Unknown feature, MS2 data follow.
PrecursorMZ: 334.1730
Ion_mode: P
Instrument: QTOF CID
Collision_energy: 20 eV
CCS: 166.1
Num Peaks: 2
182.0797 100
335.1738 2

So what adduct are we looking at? [M+H]+
Monoisotopic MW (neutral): 333.1664
Which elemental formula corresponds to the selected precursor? C15H23F3N3O2+
Determine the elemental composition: C15H22F3N3O2
Double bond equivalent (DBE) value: 5
Predicted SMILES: C1CC(CN2CCC(O)(C(F)(F)F)CC2)C(c2cnn(C)c2)O1
Any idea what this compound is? 1-{[(2S,3R)-2-(1-methyl-1H-pyrazol-4-yl)oxolan-3-yl]methyl}-4-(trifluoromethyl)piperidin-4-ol
